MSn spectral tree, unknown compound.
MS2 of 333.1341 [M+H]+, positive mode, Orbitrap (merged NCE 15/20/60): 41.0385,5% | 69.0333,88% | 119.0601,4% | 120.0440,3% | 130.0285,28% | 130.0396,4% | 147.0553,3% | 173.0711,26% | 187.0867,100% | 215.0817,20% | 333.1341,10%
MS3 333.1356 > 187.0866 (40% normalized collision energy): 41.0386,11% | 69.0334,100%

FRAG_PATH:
C19H17N4O2+ -(C8H6N2O)-> C11H11N2O+
{"formula": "C19H16N4O2", "smiles": "CC(Cc1nc(-c2ccccc2)no1)NC(=O)c1cccc(C#N)c1"}
